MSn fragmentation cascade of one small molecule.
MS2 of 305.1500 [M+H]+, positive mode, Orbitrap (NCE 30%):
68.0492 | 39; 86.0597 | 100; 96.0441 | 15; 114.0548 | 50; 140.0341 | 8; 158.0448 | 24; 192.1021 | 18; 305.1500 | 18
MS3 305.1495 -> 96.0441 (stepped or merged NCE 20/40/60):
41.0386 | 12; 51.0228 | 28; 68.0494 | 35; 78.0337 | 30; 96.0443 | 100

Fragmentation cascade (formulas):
C16H21N2O4+ -(C11H15NO3)-> C5H6NO+
- Write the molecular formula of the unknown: C16H20N2O4
- Structure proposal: CCCCOc1ccc(NC(=O)N2CC3CC2C(=O)O3)cc1
